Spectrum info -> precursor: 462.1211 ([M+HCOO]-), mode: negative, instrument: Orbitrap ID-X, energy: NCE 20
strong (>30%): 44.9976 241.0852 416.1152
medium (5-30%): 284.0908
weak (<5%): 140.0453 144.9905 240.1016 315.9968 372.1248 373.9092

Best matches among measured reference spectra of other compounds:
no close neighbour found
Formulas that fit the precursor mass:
C21H24Cl2F3N (-2.1 ppm), C21H23NO6S (-4.1 ppm), C12H25FN5O6PS (-4.4 ppm); 92 CHNOPSFCl formulas within 5 ppm
Neutral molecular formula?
C21H23NO6S
Composition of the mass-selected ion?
C22H24NO8S-
Record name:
N-(3-methyl-1,1-dioxidotetrahydro-3-thienyl)-2-(3,4,9-trimethyl-7-oxo-7H-furo[2,3-f]chromen-8-yl)acetamide
SMILES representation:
Cc1coc2c1c(C)cc1oc(=O)c(CC(=O)NC3(C)CCS(=O)(=O)C3)c(C)c12
